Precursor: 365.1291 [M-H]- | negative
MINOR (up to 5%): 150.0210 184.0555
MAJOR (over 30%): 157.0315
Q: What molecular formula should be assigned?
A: C16H22N4O4S
Q: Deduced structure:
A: CCCn1c(O)nnc1SC(C)C(=O)Nc1ccc(OC)c(OC)c1
Q: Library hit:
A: N-(3,4-dimethoxyphenyl)-2-[(5-hydroxy-4-propyl-4H-1,2,4-triazol-3-yl)sulfanyl]propanamide
Q: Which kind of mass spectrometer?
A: Bruker timsTOF Pro 2
Q: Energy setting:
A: 40 eV
Q: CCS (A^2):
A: 204.2
